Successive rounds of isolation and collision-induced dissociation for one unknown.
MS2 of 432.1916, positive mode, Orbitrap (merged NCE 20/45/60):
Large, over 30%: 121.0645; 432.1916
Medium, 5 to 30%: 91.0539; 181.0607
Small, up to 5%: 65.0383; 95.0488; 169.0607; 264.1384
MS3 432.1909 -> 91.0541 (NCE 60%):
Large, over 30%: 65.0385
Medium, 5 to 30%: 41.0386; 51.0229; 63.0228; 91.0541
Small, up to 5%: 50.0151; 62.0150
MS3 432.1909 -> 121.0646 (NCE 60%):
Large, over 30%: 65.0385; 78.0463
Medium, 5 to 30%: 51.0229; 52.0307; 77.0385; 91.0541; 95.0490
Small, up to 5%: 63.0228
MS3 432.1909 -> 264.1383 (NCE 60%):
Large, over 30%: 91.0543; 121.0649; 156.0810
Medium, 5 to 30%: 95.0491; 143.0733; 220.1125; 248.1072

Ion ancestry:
C25H26N3O4+ -(C18H19N3O4)-> C7H7+
C25H26N3O4+ -(C17H17N3O3)-> C8H9O+
1. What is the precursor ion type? [M+H]+
2. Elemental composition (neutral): C25H25N3O4
3. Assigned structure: COc1cccc(COc2cn(C)c(C(=O)NCCc3c[nH]c4ccccc34)cc2=O)c1
